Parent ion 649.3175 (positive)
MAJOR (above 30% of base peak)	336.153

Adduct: [2M+Na]+
Top-ranked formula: C14H23N3O5
Which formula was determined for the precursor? C28H46N6NaO10+
Instrument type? Bruker timsTOF Pro 2
Collision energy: 40 eV
CCS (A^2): 243.4
